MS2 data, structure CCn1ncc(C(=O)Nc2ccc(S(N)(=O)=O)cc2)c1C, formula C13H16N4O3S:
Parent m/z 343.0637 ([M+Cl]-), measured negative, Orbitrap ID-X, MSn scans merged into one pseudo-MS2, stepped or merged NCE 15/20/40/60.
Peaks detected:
307.0868 [100]
197.0022 [12]
171.0232 [70]
109.0772 [10]
92.0506 [7]
91.0428 [7]
78.9733 [55]
77.9654 [33]
